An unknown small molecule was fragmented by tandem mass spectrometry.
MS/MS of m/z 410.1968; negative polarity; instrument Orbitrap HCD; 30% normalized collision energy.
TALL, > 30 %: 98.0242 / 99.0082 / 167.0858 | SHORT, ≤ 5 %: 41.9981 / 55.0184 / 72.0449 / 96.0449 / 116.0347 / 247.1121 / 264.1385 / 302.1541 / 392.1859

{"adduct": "[M-H]-", "formula": "C24H29NO5", "class": "Benzene and substituted derivatives / Biphenyls and derivatives", "name": "Sacubitril", "smiles": "c1cc(CC(CC(C)C(=O)OCC)NC(=O)CCC(=O)O)ccc1-c1ccccc1"}
